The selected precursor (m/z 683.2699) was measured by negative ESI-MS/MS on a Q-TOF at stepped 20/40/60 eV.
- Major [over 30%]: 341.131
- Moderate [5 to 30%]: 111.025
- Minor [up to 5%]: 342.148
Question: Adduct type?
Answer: [2M-H]-
Question: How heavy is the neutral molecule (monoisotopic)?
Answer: 342.1380
Question: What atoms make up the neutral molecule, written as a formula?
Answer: C19H19FN2O3
Question: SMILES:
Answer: CN1C(=O)CC(CNC(=O)c2ccc(O)cc2F)C1c1ccccc1
